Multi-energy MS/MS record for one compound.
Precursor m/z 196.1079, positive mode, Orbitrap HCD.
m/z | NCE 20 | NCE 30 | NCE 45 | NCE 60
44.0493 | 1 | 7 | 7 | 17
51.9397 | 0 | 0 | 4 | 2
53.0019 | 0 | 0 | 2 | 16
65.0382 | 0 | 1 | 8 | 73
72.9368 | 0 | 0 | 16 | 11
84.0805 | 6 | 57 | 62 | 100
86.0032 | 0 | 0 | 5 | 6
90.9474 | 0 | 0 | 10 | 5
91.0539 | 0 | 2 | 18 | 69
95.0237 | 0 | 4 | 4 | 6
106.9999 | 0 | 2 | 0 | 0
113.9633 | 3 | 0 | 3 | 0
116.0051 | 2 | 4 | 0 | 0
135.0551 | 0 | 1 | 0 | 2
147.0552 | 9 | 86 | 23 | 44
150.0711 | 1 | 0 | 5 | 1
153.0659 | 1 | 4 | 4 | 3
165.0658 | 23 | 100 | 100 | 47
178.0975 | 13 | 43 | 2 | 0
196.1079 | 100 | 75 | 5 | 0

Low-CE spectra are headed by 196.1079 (C9H14N3O2+); high-CE spectra are headed by 84.0805 (C5H10N+).
- Which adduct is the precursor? [M+H]+
- Annotate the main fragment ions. 178.0975 C9H12N3O+, 165.0658 C8H9N2O2+, 147.0552 C8H7N2O+, 84.0805 C5H10N+, 65.0382 C5H5+, 44.0493 C2H6N+
- Candidate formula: C9H13N3O2
- Structure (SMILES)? CN1CCCC1c1cc(C(=O)O)n[nH]1
